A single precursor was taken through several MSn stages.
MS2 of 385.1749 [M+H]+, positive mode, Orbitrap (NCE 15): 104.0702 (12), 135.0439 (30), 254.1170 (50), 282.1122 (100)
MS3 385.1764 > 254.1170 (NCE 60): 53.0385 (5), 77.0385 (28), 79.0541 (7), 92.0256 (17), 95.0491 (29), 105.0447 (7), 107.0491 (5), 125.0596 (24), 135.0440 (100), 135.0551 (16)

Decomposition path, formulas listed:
C21H25N2O5+ -(C5H9NO3)-> C16H16NO2+
Formula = C21H24N2O5
Smiles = C(CC(=O)OC)NC(=O)C(Cc1ccccc1)NC(=O)c1ccc(OC)cc1
